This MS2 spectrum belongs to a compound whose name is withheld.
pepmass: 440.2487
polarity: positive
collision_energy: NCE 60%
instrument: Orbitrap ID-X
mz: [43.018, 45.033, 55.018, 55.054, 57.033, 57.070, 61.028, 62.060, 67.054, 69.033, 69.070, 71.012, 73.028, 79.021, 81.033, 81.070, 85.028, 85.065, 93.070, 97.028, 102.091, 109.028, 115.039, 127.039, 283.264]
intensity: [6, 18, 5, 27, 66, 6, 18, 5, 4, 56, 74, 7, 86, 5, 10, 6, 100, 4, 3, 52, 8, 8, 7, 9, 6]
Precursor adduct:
[M+NH4]+
Neutral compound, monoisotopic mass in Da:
422.2152
Can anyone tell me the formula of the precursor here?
C19H38NO10+
MS2 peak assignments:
85.028 C4H5O2+, 73.028 C3H5O2+, 69.070 C5H9+, 69.033 C4H5O+, 57.033 C3H5O+
Composition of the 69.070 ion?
C5H9+
Q: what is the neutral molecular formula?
C19H34O10
Compute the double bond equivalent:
3
Metabolite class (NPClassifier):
Fatty acids; Fatty acyl glycosides
Give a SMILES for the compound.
C=CC(CCCCC)OC1OC(COC2OCC(O)C(O)C2O)C(O)C(O)C1O
Which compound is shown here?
1-Octen-3-yl primeveroside
Where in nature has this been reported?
Sedum sarmentosum, Trifolium subterraneum, Trifolium resupinatum and others
